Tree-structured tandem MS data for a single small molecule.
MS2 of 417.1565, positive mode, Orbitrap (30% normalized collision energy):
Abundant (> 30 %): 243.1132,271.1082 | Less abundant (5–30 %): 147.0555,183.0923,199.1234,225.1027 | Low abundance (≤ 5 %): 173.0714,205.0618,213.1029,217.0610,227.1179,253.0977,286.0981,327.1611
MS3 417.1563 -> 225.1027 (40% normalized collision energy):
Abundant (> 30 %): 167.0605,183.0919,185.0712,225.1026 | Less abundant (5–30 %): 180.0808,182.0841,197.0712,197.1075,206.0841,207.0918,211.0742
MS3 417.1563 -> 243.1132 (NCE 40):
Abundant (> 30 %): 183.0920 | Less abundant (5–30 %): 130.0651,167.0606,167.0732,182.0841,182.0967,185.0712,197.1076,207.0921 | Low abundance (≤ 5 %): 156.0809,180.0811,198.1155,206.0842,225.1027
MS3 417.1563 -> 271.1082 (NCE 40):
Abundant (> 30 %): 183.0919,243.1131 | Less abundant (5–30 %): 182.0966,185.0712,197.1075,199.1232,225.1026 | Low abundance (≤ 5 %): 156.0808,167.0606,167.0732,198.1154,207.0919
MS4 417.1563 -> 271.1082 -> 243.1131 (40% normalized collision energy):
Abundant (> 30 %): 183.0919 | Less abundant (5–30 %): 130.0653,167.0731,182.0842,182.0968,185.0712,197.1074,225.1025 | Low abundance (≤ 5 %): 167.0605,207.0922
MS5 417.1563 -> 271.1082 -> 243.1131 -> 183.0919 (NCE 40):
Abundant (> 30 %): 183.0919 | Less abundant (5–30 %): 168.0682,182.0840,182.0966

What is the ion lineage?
C23H21N4O4+ -(C9H8N2O3)-> C14H13N2O+
C23H21N4O4+ -(C9H6N2O2)-> C14H15N2O2+
C23H21N4O4+ -(C8H6N2O)-> C15H15N2O3+ -(CO)-> C14H15N2O2+ -(C2H4O2)-> C12H11N2+
Adduct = [M+H-H2O]+
Formula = C23H22N4O5
Class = Benzodiazines
Name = Tryptoquivaline Q
Smiles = C1(O)(CC(C(=O)O)n2cnc3ccccc3c2=O)c2ccccc2N2C(=O)C(C)(C)NC21
